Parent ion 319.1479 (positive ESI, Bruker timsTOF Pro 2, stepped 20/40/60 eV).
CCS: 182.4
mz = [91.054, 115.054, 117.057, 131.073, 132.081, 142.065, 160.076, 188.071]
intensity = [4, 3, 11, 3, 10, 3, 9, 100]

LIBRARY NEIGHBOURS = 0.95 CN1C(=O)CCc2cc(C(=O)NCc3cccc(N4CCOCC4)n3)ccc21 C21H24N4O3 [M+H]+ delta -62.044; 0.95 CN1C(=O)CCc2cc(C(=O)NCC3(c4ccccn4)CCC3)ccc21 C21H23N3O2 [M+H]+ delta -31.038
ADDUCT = [M+H]+
NEUTRAL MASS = 318.1402
FORMULA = C17H22N2O2S
SMILES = CCCC1SCCN1C(=O)c1ccc2c(c1)CCC(=O)N2C
NAME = 1-methyl-6-(2-propyl-1,3-thiazolidine-3-carbonyl)-1,2,3,4-tetrahydroquinolin-2-one
